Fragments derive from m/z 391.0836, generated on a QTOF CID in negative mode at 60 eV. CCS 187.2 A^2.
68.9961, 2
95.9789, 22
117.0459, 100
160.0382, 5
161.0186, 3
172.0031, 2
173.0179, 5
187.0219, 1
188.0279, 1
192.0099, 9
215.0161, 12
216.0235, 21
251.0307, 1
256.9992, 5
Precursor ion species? [M-H]-
Deduce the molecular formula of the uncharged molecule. C18H15F3N4OS
DBE: 12
Report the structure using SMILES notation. CSc1cnn(-c2ccccc2)c1NC(=O)c1ccc(C(F)(F)F)nc1C
